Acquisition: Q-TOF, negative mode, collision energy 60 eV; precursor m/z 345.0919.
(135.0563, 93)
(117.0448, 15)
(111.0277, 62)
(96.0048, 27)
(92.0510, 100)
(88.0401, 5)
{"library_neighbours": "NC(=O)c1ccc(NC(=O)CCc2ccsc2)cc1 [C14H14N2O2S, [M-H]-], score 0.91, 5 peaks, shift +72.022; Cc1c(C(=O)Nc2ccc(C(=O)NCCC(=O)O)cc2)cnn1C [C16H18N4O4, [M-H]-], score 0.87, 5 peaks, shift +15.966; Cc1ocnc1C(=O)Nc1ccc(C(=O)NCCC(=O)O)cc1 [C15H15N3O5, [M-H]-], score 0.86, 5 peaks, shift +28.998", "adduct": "[M-H]-", "candidate_formulas": "C17H18N2O4S (+1.3 ppm), C16H21F2O2PS (+6.9 ppm), C15H17F3N2O2S (+8.4 ppm); 93 CHNOPSFCl formulas within 10 ppm", "formula": "C17H18N2O4S", "rdbe": "10", "smiles": "Cc1cc(C(=O)Nc2ccc(C(=O)NCCC(=O)O)cc2)c(C)s1"}
